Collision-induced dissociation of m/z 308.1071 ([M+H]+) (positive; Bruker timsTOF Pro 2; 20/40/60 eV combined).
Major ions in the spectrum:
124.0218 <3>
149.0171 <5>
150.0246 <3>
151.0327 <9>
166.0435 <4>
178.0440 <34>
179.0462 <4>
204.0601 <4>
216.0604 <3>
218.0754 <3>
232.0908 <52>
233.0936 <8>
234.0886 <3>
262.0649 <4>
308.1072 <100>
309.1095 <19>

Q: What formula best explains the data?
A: C14H17N3O3S
Q: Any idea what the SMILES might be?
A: COCC1(C(=O)O)CCN(c2ncnc3c(C)csc23)C1
